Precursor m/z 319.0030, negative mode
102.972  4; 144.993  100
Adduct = [M-H]-
Neutral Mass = 320.0101
Formula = C11H10F2N2O3S2
Rdbe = 7
Smiles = CS(=O)(=O)Cc1noc(CSc2ccc(F)c(F)c2)n1
Instrument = Bruker timsTOF Pro 2
Collision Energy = 60 eV
Ccs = 163.6
